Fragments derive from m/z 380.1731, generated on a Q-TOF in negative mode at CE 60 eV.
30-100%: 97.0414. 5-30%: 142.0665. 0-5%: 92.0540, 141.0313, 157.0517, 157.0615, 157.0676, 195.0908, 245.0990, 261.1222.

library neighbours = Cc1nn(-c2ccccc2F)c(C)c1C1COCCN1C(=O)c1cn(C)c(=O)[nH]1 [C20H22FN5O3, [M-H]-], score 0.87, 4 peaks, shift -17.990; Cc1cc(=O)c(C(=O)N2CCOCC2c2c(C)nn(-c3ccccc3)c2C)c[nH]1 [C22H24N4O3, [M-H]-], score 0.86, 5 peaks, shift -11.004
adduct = [M-H]-
formula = C20H23N5O3
fragments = 142.0665 C10H8N-; 97.0414 C4H5N2O-
groups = amide, benzene ring, morpholine, imidazole, pyrazole
smiles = c1(-n2nc(C)c(C3COCCN3C(=O)c3cn(C)c(=O)[nH]3)c2C)ccccc1
